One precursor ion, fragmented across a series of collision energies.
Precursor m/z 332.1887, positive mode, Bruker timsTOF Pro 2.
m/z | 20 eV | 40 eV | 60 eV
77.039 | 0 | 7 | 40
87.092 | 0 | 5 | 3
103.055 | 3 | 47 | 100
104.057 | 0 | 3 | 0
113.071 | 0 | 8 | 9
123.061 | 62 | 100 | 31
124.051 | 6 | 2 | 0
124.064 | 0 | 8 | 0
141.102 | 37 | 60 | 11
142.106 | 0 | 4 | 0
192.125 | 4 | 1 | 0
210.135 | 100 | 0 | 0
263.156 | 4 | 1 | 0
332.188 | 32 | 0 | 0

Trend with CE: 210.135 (C9H16N5O+) dominant early, 103.055 (C8H7+) dominant late.
ADDUCT	[M+H]+
FRAGMENTS	210.135 C9H16N5O+, 141.102 C7H13N2O+, 123.061 C8H8F+, 103.055 C8H7+, 77.039 C6H5+
FORMULA	C17H22FN5O
SMILES	n1cnn(CCC(=O)N2CCN(C(C)c3ccccc3F)CC2)c1
